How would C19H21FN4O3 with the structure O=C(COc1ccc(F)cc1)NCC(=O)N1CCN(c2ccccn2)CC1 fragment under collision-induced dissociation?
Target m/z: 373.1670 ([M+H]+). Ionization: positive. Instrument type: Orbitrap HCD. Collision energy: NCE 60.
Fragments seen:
- Major (over 30%): 121.076, 125.039
- Moderate (5 to 30%): 42.034, 97.044, 147.091, 164.118
- Minor (up to 5%): 70.065, 95.060, 96.044, 119.060, 123.035, 162.102
